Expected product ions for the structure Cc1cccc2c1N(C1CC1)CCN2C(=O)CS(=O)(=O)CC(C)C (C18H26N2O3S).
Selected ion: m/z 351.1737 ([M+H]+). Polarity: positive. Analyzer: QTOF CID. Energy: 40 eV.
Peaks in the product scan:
132.0772 <0.11> | 133.0772 <0.12> | 145.0783 <0.11> | 146.0865 <0.17> | 147.0920 <0.46> = C9H11N2+ | 148.0992 <0.27> = C9H12N2+ | 159.0929 <0.81> | 173.1076 <1.00> = C11H13N2+ | 174.0934 <0.37> | 187.1233 <0.41> = C12H15N2+ | 188.1246 <0.47> | 189.1025 <0.13> = C11H13N2O+ | 189.1382 <0.21> = C12H17N2+ | 201.1026 <0.29> = C12H13N2O+ | 215.1182 <0.76> = C13H15N2O+ | 229.1339 <0.36> = C14H17N2O+
Collision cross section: 178.9
